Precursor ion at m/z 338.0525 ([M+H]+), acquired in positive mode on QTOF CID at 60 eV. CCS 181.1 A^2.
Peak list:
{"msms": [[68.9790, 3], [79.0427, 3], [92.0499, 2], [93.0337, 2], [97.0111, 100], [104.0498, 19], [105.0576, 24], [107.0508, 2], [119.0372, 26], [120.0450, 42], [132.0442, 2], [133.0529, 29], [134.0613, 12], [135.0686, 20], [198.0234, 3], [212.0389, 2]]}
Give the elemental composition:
C15H15NO4S2
List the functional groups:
amide; benzene ring; thiophene
Inferred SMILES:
CS(=O)(=O)c1ccc2c(c1)N(C(=O)Cc1cccs1)CCO2
